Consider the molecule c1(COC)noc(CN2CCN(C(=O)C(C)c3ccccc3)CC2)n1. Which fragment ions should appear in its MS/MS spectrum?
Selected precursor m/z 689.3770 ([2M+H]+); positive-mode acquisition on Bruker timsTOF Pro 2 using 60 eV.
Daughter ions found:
289.154	100
231.150	96
99.091	83
150.104	83
CCS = 243.6
